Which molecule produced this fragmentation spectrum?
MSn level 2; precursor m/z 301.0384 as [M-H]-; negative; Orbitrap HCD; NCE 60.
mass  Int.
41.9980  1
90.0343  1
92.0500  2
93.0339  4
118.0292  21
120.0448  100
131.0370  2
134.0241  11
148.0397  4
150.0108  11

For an [M-H]- ion, the uncharged species has mass 301.0384 + 1.0073 = 302.0457 Da.
Mass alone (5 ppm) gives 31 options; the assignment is C15H11ClN2O3, error -0.5 ppm, RDBE 11.
How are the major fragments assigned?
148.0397 C8H6NO2-, loss of C7H4ClNO
134.0241 C7H4NO2-, loss of C8H6ClNO
120.0448 C7H6NO-, loss of C8H4ClNO2
118.0292 C7H4NO-, loss of C8H6ClNO2
Fragment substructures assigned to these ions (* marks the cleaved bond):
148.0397 *Cn1c(=O)oc2ccccc21
134.0241 *n1c(=O)oc2ccccc21
120.0448 *C(=O)Nc1ccc(*)cc1
118.0292 *C(=O)Nc1ccc(*)cc1
Class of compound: Organoheterocyclic compounds / Benzoxazoles
The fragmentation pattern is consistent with O=C(Cn1c(=O)oc2ccccc21)Nc1ccc(Cl)cc1, formula C15H11ClN2O3.
